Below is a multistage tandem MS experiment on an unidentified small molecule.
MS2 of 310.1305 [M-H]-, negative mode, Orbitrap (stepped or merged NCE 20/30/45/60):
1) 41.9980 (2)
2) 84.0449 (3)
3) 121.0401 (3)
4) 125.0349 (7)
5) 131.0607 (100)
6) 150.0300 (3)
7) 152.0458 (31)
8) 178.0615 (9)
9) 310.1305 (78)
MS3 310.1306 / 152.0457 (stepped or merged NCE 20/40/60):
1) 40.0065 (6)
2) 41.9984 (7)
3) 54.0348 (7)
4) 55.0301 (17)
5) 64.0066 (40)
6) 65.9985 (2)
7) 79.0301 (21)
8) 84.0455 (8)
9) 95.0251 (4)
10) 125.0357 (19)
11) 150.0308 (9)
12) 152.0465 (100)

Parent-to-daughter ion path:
C16H16N5O2-, minus C10H10N2 gives C6H6N3O2-
formula: C16H17N5O2
smiles: Cc1nc2ccccc2n1C1CN(c2cc(=O)n(C)c(=O)[nH]2)C1
